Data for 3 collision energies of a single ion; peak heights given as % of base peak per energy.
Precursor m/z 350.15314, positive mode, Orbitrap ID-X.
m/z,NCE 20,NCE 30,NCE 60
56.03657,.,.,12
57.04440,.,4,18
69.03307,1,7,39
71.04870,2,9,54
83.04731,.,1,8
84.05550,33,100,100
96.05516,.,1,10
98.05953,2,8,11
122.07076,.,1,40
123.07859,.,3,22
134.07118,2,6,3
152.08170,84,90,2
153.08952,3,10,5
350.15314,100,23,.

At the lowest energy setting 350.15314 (C17H24N3O3S+) is the base peak; at the highest, 84.05550 (C3H6N3+) is.
What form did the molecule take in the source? [M+H]+. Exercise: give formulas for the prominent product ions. 152.08170 C7H10N3O+; 123.07859 C6H9N3+; 122.07076 C6H8N3+; 96.05516 C4H6N3+; 84.05550 C3H6N3+; 71.04870 C4H7O+; 69.03307 C4H5O+. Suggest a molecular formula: C17H23N3O3S. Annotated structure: Cc1cc(C)c(C)c(S(=O)(=O)Nc2cnn(C3CCOC3)c2)c1C.
